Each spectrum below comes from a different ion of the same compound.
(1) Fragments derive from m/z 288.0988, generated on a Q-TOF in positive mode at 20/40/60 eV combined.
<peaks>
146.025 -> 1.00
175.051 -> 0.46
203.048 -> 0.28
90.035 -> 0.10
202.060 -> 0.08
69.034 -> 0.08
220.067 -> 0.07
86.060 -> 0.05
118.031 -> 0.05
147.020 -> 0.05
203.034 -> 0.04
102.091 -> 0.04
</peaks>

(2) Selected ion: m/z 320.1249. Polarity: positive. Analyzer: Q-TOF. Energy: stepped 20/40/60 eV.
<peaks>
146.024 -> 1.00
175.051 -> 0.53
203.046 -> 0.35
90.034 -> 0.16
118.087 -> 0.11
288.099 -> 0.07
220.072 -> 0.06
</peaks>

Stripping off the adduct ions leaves 319.1177 from 288.0988 as [M+H-CH3OH]+; 319.1176 from 320.1249 as [M+H]+.
1. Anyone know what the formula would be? C15H17N3O5
2. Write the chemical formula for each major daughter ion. from the [M+H]+ precursor, 288.099 C14H14N3O4+, 203.046 C10H7N2O3+, 175.051 C9H7N2O2+, 146.024 C8H4NO2+, 118.087 C5H12NO2+
3. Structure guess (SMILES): COC(=O)CC(C)NC(=O)Cn1c(=O)[nH]c2ccccc2c1=O
